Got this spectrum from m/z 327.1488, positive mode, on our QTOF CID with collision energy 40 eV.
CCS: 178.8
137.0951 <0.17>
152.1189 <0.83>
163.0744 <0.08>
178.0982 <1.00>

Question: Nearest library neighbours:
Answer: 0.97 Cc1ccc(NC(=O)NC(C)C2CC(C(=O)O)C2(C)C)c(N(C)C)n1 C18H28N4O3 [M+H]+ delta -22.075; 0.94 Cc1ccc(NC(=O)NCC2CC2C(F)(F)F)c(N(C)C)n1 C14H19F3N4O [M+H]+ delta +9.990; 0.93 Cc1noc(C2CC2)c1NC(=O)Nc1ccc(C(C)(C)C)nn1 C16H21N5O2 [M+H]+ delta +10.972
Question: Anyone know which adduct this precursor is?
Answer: [M+H]+
Question: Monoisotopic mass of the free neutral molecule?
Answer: 326.1413
Question: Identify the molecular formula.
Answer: C14H22N4O3S
Question: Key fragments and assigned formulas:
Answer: 178.0982 C9H12N3O+; 152.1189 C8H14N3+
Question: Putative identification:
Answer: 1-(6-tert-butylpyridazin-3-yl)-3-(3-methyl-1,1-dioxo-1lambda6-thiolan-3-yl)urea
Question: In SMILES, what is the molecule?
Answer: CC1(NC(=O)Nc2ccc(C(C)(C)C)nn2)CCS(=O)(=O)C1
